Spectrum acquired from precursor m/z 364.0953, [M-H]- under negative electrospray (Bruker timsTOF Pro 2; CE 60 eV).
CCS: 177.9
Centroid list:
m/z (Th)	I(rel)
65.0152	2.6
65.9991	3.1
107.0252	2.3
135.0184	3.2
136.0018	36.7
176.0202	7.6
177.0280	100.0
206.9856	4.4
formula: C14H18F3N3O3S
smiles: O=C(CS(=O)Cc1nc(O)cc(C(F)(F)F)n1)NC1CCCCC1
